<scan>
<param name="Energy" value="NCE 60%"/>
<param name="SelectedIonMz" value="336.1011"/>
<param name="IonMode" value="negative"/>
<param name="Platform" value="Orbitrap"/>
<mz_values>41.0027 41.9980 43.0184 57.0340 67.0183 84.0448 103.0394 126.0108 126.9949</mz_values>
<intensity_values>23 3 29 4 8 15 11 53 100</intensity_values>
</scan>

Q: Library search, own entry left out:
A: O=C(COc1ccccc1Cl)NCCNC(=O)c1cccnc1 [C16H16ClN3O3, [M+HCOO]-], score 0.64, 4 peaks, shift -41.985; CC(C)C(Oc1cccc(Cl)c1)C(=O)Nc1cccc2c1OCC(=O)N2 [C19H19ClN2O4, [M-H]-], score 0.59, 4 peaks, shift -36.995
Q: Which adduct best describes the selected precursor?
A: [M-H]-
Q: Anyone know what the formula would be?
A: C17H20ClNO4
Q: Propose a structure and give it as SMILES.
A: c1ccc(C(O)CCNC(=O)C(C)(C)Oc2ccc(Cl)cc2)o1
